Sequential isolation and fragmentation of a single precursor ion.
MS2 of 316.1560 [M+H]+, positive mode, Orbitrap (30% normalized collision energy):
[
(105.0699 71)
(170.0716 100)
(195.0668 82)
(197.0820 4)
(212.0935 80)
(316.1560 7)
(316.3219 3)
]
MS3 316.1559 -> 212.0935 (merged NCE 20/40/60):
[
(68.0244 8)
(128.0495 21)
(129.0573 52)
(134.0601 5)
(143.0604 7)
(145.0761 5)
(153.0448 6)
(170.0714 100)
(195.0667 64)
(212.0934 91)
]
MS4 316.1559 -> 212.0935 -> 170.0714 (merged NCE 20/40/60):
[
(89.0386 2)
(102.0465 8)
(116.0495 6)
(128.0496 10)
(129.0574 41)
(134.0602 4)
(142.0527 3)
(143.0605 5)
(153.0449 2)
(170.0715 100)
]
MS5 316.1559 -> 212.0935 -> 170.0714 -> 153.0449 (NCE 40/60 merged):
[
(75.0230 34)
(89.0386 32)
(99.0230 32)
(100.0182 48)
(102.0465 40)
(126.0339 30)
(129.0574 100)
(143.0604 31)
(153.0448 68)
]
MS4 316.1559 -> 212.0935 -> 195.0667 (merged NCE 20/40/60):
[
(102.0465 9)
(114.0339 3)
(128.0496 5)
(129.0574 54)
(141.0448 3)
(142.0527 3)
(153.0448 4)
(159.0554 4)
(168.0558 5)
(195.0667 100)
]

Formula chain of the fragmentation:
C19H18N5+ -(C8H8)-> C11H10N5+ -(CH2N2)-> C10H8N3+ -(H3N)-> C10H5N2+
C19H18N5+ -(C8H8)-> C11H10N5+ -(H3N)-> C11H7N4+
What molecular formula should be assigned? C19H17N5
Give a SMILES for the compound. CC(N=C(NC#N)Nc1cccc2ncccc12)c1ccccc1
